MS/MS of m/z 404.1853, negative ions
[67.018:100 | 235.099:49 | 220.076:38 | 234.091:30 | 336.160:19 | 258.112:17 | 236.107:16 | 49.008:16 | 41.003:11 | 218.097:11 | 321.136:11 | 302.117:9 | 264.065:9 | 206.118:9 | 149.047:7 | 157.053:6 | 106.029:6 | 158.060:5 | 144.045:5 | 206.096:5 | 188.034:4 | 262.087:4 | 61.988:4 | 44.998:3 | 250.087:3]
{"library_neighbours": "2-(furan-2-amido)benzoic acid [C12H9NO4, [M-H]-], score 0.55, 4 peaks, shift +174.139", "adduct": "[M-H]-", "neutral_mass": "405.1940", "formula": "C25H27NO4", "fragments": "234.091 C16H12NO-, 220.076 C15H10NO-, 67.018 C4H3O-", "smiles": "CCCCOC(=O)C1=C(C)NC2=C(C(=O)CC(c3ccccc3)C2)C1c1ccco1", "instrument": "Orbitrap ID-X", "collision_energy": "60% (normalized)"}
